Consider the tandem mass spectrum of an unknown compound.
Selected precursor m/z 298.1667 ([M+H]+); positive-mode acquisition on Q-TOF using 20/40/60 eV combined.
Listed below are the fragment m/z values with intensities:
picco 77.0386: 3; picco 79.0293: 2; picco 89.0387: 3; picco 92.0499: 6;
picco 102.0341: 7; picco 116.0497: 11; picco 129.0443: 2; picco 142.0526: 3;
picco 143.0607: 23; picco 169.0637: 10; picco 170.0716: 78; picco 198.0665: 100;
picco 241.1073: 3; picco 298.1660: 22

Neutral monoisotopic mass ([M+H]+): 298.1667 - 1.0073 = 297.1594 Da
10 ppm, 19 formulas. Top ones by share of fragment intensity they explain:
C8H21ClFN9 +0.6 ppm, 40%
C16H19N5O +1.6 ppm, 98%
C13H20FN5O2 -2.3 ppm, 14%
C14H24N3O2P -4.0 ppm, 13%
C13H23N5OS -9.8 ppm, 13%
Best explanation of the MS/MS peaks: C16H19N5O (+1.6 ppm, RDBE 10).
Subformula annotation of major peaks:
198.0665 C11H8N3O+, loss of C5H12N2
170.0716 C10H8N3+, loss of C6H12N2O
169.0637 C12H9O+, loss of C4H11N5
143.0607 C9H7N2+, loss of C7H13N3O
116.0497 C8H6N+, loss of C8H14N4O
Our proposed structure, CC1CNCCN1C(=O)c1cccc(Nc2cnccn2)c1, matches the formula C16H19N5O.
